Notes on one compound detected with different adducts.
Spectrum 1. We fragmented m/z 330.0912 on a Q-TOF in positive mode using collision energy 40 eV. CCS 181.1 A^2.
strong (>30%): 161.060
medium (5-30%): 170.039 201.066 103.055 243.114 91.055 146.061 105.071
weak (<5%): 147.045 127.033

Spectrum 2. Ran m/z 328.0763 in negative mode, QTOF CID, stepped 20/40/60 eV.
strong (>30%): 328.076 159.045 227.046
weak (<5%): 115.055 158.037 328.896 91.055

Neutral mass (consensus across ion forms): 329.0839 from 330.0912 as [M+H]+; 329.0836 from 328.0763 as [M-H]-
Q: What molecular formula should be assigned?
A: C16H15N3O3S
Q: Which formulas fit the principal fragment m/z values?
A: from the [M+H]+ precursor, 170.039 C6H8N3OS+; 161.060 C10H9O2+; 147.045 C9H7O2+; 146.061 C9H8NO+; 103.055 C8H7+
Q: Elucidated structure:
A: Cc1ccc2oc(C(=O)Nc3nnc(C(C)C)s3)cc(=O)c2c1
